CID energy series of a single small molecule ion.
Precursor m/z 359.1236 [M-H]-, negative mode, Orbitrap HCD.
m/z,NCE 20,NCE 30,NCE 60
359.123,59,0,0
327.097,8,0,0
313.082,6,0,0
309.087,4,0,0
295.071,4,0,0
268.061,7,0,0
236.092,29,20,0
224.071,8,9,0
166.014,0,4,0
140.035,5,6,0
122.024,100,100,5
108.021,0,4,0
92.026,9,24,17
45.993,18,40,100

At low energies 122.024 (C6H4NO2-) dominates the spectrum; 45.993 (NO2-) does so at high energies.
Exercise: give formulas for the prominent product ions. 236.092 C12H14NO4-; 122.024 C6H4NO2-; 92.026 C6H4O-; 45.993 NO2-
Molecular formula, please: C18H20N2O6
Suggested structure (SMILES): CCOC(=O)C1=C(C)NC(C)=C(C(=O)OC)C1c1cccc([N+](=O)[O-])c1
Putative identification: nitrendipine
